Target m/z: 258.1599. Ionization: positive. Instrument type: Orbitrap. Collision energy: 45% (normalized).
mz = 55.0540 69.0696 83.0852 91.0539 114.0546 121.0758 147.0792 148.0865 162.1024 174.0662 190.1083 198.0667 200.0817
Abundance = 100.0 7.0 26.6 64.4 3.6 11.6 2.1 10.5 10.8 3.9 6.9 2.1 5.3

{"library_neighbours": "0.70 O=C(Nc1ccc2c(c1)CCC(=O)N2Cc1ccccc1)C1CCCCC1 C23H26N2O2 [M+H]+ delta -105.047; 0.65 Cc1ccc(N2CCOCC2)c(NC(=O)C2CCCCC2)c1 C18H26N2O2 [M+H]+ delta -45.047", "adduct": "[M+H]+", "formula": "C15H19N3O", "fragments": "162.1024 C9H12N3+; 148.0865 C8H10N3+; 91.0539 C7H7+; 83.0852 C6H11+; 55.0540 C4H7+", "groups": "amide, pyridine, imidazole", "smiles": "n1cc(NC(=O)C(C)C2CCC2)n2cccc(C)c12"}
